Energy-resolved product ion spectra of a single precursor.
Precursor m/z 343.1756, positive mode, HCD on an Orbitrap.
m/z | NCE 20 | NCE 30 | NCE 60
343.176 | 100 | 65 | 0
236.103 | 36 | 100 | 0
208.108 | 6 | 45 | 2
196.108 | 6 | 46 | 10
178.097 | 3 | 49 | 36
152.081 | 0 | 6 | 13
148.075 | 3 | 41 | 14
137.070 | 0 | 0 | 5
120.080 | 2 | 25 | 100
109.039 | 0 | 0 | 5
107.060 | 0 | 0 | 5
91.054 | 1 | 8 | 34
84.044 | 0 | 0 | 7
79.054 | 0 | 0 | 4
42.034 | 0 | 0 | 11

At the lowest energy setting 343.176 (C18H23N4O3+) is the base peak; at the highest, 120.080 (C8H10N+) is.
1. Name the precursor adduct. [M+H]+
2. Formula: C18H22N4O3
3. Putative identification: N-METHYL-2-[4-METHYL-2-(MORPHOLIN-4-YL)-6-OXO-1,6-DIHYDROPYRIMIDIN-1-YL]-N-PHENYLACETAMIDE
4. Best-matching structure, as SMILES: O1CCN(c2nc(C)cc(=O)n2CC(=O)N(C)c2ccccc2)CC1
